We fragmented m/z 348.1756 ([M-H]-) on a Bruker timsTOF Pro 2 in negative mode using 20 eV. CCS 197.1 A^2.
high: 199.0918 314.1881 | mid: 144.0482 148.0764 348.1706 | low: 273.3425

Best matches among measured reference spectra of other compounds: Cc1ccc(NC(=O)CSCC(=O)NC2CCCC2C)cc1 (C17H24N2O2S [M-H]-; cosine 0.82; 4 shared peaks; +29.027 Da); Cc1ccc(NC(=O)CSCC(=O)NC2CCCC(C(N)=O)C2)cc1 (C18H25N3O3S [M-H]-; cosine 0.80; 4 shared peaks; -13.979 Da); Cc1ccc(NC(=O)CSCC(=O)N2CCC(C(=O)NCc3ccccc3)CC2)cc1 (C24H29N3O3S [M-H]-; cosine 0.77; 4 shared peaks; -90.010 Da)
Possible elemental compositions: C18H27N3O2S (+1.4 ppm), C10H23F4N7O2 (-5.9 ppm), C11H27F3N5O2P (-7.4 ppm), C13H25F2N7S (-9.0 ppm), C15H28F5NS (-9.7 ppm); 38 CHNOPSFCl formulas within 10 ppm
Which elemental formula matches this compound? C18H27N3O2S
Precursor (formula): C18H26N3O2S-
What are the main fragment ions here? 199.0918 C9H15N2OS-; 148.0764 C9H10NO-; 144.0482 C6H10NOS-
Resolved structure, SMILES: CCN1CCCC(NC(=O)CSCC(=O)Nc2ccc(C)cc2)C1
